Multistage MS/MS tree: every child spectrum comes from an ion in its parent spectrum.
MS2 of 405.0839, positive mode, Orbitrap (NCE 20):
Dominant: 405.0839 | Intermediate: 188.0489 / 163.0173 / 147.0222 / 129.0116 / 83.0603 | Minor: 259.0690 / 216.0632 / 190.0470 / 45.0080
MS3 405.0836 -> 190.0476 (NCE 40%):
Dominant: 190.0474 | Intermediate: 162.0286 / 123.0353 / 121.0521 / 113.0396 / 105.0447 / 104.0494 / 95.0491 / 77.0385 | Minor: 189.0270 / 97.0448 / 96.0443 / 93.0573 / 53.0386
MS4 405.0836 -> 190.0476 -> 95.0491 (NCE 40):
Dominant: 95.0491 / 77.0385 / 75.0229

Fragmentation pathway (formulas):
C15H16F3N4O4S+ -(C7H9N3O3S)-> C8H7F3NO+ -(C2F3N)-> C6H7O+
- Ionization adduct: [M+H]+
- From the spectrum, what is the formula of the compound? C15H15F3N4O4S
- Write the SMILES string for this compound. Cn1cnc(S(=O)(=O)NC2CCN(c3cccc(OC(F)(F)F)c3)C2=O)c1
